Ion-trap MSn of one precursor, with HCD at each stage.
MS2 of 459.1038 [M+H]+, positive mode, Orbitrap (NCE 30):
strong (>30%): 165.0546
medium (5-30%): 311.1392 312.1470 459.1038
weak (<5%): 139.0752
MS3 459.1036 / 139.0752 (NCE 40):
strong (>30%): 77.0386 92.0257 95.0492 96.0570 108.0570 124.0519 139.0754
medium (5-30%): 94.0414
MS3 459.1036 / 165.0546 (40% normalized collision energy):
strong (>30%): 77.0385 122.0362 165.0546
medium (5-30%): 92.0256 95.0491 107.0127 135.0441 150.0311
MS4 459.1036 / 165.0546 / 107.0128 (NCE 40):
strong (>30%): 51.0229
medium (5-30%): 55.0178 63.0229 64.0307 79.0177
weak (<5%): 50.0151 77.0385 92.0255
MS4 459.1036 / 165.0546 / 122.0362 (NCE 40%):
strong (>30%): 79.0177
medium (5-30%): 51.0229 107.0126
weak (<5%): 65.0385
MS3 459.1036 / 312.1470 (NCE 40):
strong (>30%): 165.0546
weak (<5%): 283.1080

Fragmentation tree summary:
C22H23N2O5S2+, minus C14H12N2O3S2 gives C8H11O2+
C22H23N2O5S2+, minus C13H14N2O2S2 gives C9H9O3+, minus C3H6O gives C6H3O2+
C22H23N2O5S2+, minus C13H14N2O2S2 gives C9H9O3+, minus C2H3O gives C7H6O2+
C22H23N2O5S2+, minus C4H3O2S2 gives C18H20N2O3+
Question: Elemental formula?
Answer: C22H22N2O5S2
Question: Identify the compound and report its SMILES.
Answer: COc1ccc(C(=O)Nc2ccc3c(c2)N(S(=O)(=O)c2cccs2)CCC3)c(OC)c1
